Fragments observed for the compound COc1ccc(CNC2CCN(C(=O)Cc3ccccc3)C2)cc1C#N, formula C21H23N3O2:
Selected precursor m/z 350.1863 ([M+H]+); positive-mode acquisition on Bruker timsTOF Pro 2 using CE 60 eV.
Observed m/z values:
# over 30%
91.055	146.061
# 5 to 30%
77.039	103.042	117.058	118.065	119.050
# up to 5%
65.039	105.034
Ion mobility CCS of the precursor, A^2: 181.6
